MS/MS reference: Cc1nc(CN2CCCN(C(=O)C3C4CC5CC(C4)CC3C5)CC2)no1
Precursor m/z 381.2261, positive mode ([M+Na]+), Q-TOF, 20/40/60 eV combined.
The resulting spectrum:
moz <- c(93.069, 107.085, 113.108, 135.117, 220.168, 232.170, 275.212, 339.207, 339.217, 381.225)
y <- c(2, 3, 100, 75, 7, 13, 70, 2, 14, 74)
ion <- c("C7H9+", "C8H11+", "C6H13N2+", "C10H15+", NA, "C15H22NO+", "C17H27N2O+", NA, "C20H27N4O+", "C20H30N4NaO2+")
